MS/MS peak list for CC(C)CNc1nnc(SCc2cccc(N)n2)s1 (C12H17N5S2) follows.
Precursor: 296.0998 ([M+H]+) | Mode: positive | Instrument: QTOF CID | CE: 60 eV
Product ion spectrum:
[[80.050,87] C5H6N+ | [91.042,43] C6H5N+ | [95.061,39] C5H7N2+ | [102.012,25] C2H4N3S+ | [108.069,45] C6H8N2+ | [122.006,52] C6H4NS+ | [137.017,21] C6H5N2S+ | [139.033,100] C6H7N2S+]
